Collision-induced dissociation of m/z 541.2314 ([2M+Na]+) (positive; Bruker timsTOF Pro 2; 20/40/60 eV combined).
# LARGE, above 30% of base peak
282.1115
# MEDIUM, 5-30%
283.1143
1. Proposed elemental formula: C15H17NO3
